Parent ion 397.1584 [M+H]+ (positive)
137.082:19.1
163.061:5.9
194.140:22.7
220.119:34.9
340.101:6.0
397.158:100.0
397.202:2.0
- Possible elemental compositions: C25H20F4 (+2.5 ppm), C17H19F3N6O2 (-2.6 ppm), C19H31ClF2S2 (-3.2 ppm); 69 CHNOPSFCl formulas within 5 ppm
- What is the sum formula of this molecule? C17H19F3N6O2
- Identify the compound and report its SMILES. C1CN(c2cc(NC(=O)Nc3ccc(OC(F)(F)F)cc3)ncn2)CCN1C
- Instrument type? Orbitrap ID-X
- Which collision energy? 20% (normalized)
